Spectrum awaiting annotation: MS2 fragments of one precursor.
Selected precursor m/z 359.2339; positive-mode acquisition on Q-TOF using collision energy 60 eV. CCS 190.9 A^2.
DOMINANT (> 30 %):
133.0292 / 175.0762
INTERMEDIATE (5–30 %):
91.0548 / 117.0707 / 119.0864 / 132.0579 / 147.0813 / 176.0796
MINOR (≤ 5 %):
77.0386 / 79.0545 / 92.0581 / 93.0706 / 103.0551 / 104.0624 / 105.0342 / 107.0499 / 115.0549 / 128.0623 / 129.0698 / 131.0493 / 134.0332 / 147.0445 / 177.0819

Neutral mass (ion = [M+H]+): 359.2339 - 1.0073 = 358.2266 Da.
Formula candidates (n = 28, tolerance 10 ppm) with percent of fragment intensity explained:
C21H30N2O3 +2.7 ppm, 86%
C11H28F2N8O3 +3.9 ppm, 49%
C16H31ClN6O +5.1 ppm, 62%
C14H27FN8O2 +7.0 ppm, 29%
C18H32ClFN4 -9.3 ppm, 66%
Final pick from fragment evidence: C21H30N2O3, at +2.7 ppm, RDBE 8.
Main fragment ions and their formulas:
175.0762 C11H11O2+, loss of C10H20N2O
147.0813 C10H11O+, loss of C11H20N2O2
133.0292 C8H5O2+, loss of C13H26N2O
132.0579 C9H8O+, loss of C12H23N2O2
119.0864 C9H11+, loss of C12H20N2O3
117.0707 C9H9+, loss of C12H22N2O3
107.0499 C7H7O+, loss of C14H24N2O2
91.0548 C7H7+, loss of C14H24N2O3; benzyl/tropylium
77.0386 C6H5+, loss of C15H26N2O3; phenyl
Substructure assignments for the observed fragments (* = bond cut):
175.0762 *C(=O)c1ccc2c(c1)CC(C)(C)O2
147.0813 *c1ccc2c(c1)CC(C)(C)O2
The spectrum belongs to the C21H30N2O3 compound CC1(C)Cc2cc(C(=O)N3CCC(N4CCCOCC4)CC3)ccc2O1.
